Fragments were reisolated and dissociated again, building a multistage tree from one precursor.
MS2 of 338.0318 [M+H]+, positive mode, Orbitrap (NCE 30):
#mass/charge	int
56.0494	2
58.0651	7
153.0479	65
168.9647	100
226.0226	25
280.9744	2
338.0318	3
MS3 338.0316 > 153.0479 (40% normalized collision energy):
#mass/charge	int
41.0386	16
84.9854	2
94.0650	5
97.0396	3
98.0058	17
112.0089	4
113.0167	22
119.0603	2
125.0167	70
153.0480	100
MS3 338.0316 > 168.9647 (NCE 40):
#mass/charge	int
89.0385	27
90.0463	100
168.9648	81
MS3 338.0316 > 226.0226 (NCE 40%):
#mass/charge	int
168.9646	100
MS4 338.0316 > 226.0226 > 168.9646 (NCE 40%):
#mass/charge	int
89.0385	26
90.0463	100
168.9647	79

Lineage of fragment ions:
C14H17BrN3S+ -(C7H8BrN)-> C7H9N2S+
C14H17BrN3S+ -(C7H11N3S)-> C7H6Br+
C14H17BrN3S+ -(C4H4N2S)-> C10H13BrN+ -(C3H7N)-> C7H6Br+
1. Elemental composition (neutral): C14H16BrN3S
2. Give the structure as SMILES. Brc1ccc(CNCCCSc2ncccn2)cc1
